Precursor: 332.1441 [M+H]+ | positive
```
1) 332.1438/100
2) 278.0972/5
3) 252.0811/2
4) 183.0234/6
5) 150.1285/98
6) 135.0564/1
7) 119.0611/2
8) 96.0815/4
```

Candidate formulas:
C12H16F3N7O (-0.1 ppm), C17H21N3O2S (+4.2 ppm), C16H20F3NO3 (-8.2 ppm); 51 CHNOPSFCl formulas within 10 ppm
Chemical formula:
C17H21N3O2S
Compound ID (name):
5-{2-azaspiro[5.5]undec-8-ene-2-sulfonyl}-2-methylpyridine-3-carbonitrile
Tentative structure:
Cc1ncc(S(=O)(=O)N2CCCC3(CC=CCC3)C2)cc1C#N
Instrument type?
Bruker timsTOF Pro 2
Collision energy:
20 eV
